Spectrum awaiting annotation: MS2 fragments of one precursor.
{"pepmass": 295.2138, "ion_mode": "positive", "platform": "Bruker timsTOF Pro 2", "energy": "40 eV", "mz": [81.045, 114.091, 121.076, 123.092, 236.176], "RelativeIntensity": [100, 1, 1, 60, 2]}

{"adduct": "[M+H]+", "formula": "C15H26N4O2", "groups": "amide; methoxy; tertiary amine; pyrrolidine; pyrazole", "smiles": "C(C)(C)n1ccc(CN2CCCC2(COC)C(=O)NC)n1", "name": "2-(methoxymethyl)-N-methyl-1-{[1-(propan-2-yl)-1H-pyrazol-3-yl]methyl}pyrrolidine-2-carboxamide"}
